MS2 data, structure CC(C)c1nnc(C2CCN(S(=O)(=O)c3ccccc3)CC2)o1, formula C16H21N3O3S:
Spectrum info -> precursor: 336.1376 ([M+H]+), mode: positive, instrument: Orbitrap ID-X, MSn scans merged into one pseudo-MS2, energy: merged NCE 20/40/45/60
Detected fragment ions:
dominant (>30%): 336.138 | intermediate (5-30%): 82.065, 83.073, 95.049, 105.045, 139.087, 141.000, 152.094, 153.102 | minor (<5%): 51.023, 57.057, 68.049, 69.033, 77.038, 91.054, 107.060, 126.079, 165.102, 194.129, 195.137
